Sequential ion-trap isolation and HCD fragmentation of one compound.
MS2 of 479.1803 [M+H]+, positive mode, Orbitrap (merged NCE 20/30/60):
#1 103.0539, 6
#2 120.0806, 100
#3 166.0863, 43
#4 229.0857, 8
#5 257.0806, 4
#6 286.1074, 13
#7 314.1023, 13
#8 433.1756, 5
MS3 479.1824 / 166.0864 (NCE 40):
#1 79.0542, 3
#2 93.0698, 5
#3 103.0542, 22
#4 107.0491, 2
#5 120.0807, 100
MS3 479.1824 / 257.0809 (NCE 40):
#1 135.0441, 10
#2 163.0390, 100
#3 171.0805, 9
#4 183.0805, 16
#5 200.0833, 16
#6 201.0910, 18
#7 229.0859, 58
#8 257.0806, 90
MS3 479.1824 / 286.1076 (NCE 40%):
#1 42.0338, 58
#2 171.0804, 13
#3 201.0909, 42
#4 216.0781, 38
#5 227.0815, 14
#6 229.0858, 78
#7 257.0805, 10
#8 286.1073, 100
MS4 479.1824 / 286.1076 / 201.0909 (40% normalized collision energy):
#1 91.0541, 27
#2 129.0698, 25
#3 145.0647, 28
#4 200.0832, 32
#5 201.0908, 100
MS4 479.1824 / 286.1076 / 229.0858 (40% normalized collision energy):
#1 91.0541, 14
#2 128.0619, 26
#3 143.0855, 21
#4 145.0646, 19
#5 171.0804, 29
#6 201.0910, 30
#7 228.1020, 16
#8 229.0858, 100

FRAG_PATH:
C26H27N2O7+, minus C17H15NO5 gives C9H12NO2+
C26H27N2O7+, minus C11H14N2O3 gives C15H13O4+
C26H27N2O7+, minus C10H11NO3 gives C16H16NO4+, minus C3H3NO2 gives C13H13O2+
C26H27N2O7+, minus C10H11NO3 gives C16H16NO4+, minus C2H3NO gives C14H13O3+
{"formula": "C26H26N2O7", "class": "Carboxylic acids and derivatives", "name": "EiM07-17378", "smiles": "O=C(COc1ccc2c3c(c(=O)oc2c1)CCCC3)NCC(=O)NC(Cc1ccccc1)C(=O)O"}
